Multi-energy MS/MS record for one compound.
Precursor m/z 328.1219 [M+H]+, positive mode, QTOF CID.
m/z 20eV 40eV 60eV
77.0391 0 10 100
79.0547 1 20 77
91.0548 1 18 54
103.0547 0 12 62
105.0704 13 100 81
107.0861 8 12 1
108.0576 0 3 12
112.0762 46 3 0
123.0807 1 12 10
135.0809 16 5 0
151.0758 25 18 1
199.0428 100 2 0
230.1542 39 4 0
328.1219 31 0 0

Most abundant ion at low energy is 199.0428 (C9H11O3S+); at high energy it is 77.0391 (C6H5+).
- For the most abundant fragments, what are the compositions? 199.0428 C9H11O3S+; 135.0809 C9H11O+; 123.0807 C8H11O+; 112.0762 C6H10NO+; 107.0861 C8H11+; 105.0704 C8H9+; 103.0547 C8H7+; 91.0548 C7H7+
- Neutral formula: C15H21NO5S
- Top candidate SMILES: S(=O)(=O)(c1c(C)cc(C)cc1OC)N1CC(C)C(C(=O)O)C1
